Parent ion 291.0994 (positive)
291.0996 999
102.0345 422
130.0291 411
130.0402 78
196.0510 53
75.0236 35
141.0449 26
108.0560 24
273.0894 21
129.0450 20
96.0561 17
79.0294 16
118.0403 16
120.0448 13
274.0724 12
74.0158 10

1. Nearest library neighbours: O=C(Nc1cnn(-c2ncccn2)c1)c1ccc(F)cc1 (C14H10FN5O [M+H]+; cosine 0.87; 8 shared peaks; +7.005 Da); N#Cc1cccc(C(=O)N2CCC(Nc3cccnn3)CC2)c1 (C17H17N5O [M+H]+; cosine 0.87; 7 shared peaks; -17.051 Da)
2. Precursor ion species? [M+H]+
3. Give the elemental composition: C15H10N6O
4. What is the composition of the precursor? C15H11N6O+
5. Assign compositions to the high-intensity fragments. 196.0510 C11H6N3O+; 130.0402 C7H4N3+; 130.0291 C8H4NO+; 102.0345 C7H4N+; 75.0236 C6H3+
6. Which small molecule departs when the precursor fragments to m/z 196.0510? C4H5N3
7. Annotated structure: N#Cc1ccc(C(=O)Nc2cnn(-c3ncccn3)c2)cc1
8. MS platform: Bruker timsTOF Pro 2
9. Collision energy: 20/40/60 eV combined
10. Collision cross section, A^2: 171.6
